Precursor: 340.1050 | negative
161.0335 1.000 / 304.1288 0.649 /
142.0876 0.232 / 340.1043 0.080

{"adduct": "[M+Cl]-", "neutral_mass": "305.1351", "formula": "C13H18F3N3O2", "fragments": "304.1288 C13H17F3N3O2-, 161.0335 C6H4F3N2-, 142.0876 C7H12NO2-", "smiles": "CC(C)(C)C(CO)NC(=O)Nc1ccc(C(F)(F)F)nc1", "instrument": "Bruker timsTOF Pro 2", "collision_energy": "20 eV", "ccs": "175.3"}
